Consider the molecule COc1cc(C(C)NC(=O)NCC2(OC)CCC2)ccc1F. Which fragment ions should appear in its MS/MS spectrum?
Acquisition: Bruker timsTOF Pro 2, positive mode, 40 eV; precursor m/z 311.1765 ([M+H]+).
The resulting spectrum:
ProductMz    Int.         Ion
67.054       23           C5H7+
84.081       95           C5H10N+
103.054      13           C8H7+
105.070      4            C8H9+
109.045      3            C7H6F+
116.107      4            C6H14NO+
121.045      5            C8H6F+
123.060      4            C8H8F+
127.087      6            C6H11N2O+
133.065      3            C9H9O+
138.048      28           C8H7FO+
153.072      100          C9H10FO+
